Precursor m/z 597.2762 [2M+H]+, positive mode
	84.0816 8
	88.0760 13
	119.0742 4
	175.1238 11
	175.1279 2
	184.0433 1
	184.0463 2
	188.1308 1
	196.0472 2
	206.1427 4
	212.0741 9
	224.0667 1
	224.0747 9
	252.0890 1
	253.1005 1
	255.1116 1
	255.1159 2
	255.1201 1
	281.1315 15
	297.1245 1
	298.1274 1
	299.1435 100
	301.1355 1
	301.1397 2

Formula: C14H22N2O3S
Precursor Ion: C28H45N4O6S2+
Fragments: 281.1315 C14H21N2O2S+, 175.1238 C11H15N2+, 88.0760 C4H10NO+
Smiles: OCCN1CCN(c2ccc(S(=O)(=O)CC)cc2)CC1
Instrument: Bruker timsTOF Pro 2
Collision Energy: 60 eV
Ccs: 238.4
